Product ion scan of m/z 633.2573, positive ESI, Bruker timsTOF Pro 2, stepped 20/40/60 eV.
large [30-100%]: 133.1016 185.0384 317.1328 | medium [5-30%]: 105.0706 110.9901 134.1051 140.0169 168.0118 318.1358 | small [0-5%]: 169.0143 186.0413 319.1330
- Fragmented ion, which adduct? [2M+H]+
- Elemental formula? C17H20N2O2S
- What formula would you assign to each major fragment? 168.0118 C7H6NO2S+; 133.1016 C10H13+; 105.0706 C8H9+
- Which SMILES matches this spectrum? CCc1ccc(C(C)NC(=O)CNC(=O)c2cccs2)cc1
- Compound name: N-[1-(4-ethylphenyl)ethyl]-2-[(thiophen-2-yl)formamido]acetamide
